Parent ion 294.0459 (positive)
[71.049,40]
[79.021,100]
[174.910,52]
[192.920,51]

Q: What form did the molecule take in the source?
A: [M+Na]+
Q: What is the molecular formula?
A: C11H8F3N3O2
Q: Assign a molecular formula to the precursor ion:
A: C11H8F3N3NaO2+
Q: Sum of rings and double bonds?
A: 8
Q: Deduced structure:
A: O=C(O)c1cc2nc(C3CC3)cc(C(F)(F)F)n2n1
Q: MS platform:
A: Orbitrap ID-X
Q: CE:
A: 30% (normalized)
